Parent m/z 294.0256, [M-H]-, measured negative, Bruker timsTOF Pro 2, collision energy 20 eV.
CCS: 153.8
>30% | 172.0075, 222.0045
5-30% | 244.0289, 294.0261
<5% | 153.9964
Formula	C10H11F2NO5S
Groups	carboxylic acid; sulfonamide; benzene ring
Smiles	O=C(O)CCNS(=O)(=O)c1ccccc1OC(F)F
Name	3-[2-(difluoromethoxy)benzenesulfonamido]propanoic acid
